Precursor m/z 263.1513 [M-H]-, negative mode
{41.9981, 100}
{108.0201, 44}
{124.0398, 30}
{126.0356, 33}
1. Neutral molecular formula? C13H20N4O2
2. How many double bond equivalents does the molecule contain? 6
3. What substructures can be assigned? amide, lactam, pyrazole
4. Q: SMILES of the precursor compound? CC(C)Cn1cc(NC(=O)C2CCNC(=O)C2)cn1
5. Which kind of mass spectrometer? Orbitrap ID-X
6. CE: NCE 60%
